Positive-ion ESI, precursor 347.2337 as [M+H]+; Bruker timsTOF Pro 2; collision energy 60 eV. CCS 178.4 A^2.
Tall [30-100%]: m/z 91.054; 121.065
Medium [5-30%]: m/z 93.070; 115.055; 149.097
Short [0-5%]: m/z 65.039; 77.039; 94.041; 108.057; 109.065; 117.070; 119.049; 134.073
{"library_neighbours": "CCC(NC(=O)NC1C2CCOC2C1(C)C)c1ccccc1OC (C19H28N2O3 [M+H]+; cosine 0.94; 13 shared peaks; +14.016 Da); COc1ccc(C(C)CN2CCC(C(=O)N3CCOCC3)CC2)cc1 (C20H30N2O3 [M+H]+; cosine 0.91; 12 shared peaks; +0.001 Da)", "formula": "C20H30N2O3", "fragments": "149.097 C10H13O+; 121.065 C8H9O+; 91.054 C7H7+", "smiles": "COc1ccccc1C(C)(C)C(=O)N1CCN(C2CCCC2O)CC1", "name": "1-[4-(2-hydroxycyclopentyl)piperazin-1-yl]-2-(2-methoxyphenyl)-2-methylpropan-1-one"}
